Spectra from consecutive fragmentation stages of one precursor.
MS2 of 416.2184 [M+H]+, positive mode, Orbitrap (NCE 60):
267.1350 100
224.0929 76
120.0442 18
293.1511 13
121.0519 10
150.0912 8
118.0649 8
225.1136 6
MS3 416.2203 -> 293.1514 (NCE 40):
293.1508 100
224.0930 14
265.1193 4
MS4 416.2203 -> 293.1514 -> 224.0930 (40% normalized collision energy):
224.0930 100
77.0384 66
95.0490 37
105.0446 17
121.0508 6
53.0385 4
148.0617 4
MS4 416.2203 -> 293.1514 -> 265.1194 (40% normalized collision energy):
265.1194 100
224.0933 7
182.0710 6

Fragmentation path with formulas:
C23H26N7O+ -(C7H9NO)-> C16H17N6+ -(C4H7N)-> C12H10N5+
C23H26N7O+ -(C7H9NO)-> C16H17N6+ -(C2H4)-> C14H13N6+
formula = C23H25N7O
smiles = COc1ccccc1N1CCN(c2nc(Nc3ccccc3)c3cnn(C)c3n2)CC1
